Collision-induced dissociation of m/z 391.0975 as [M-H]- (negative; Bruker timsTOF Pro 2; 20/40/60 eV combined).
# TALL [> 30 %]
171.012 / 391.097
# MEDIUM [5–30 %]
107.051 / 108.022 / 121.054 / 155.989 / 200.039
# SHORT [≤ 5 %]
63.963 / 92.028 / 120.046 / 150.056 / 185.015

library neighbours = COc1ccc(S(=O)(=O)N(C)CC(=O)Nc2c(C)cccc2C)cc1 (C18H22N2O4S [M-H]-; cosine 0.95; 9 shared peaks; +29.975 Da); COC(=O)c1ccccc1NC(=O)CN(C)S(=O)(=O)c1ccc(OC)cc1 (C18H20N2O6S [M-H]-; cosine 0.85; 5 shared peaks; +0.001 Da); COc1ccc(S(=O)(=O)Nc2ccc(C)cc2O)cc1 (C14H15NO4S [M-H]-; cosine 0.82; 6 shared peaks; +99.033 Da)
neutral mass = 392.1042
formula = C18H20N2O6S
fragments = 200.039 C8H10NO3S-, 185.015 C7H7NO3S-, 171.012 C7H7O3S-, 155.989 C6H4O3S-, 121.054 C7H7NO-, 120.046 C7H6NO-, 107.051 C7H7O-, 92.028 C6H4O-
smiles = COC(=O)c1ccc(NC(=O)CN(C)S(=O)(=O)c2ccc(OC)cc2)cc1
